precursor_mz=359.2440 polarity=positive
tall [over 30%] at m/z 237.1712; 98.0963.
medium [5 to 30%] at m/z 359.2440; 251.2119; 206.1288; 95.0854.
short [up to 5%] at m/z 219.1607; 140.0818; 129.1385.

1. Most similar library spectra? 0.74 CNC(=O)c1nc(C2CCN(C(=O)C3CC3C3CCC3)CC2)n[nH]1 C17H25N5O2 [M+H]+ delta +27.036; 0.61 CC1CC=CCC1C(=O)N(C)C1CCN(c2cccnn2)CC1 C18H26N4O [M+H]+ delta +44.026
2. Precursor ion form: [M+H]+
3. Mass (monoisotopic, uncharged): 358.2369
4. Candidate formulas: C20H30N4O2 (-0.4 ppm), C11H32FN8O2P (-0.7 ppm), C15H33F3N4S (-3.0 ppm), C15H30F4N4O (+3.2 ppm), C17H31FN4O3 (-3.6 ppm); 13 CHNOPSFCl formulas within 5 ppm
5. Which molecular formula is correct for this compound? C20H30N4O2
6. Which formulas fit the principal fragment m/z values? 237.1712 C12H21N4O+; 206.1288 C11H16N3O+; 98.0963 C6H12N+
7. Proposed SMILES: CN(C(=O)C1CC2(CCC2)C1)C1CCCN(C(=O)Cc2ccn[nH]2)CC1
8. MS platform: Orbitrap ID-X
9. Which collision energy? NCE 30
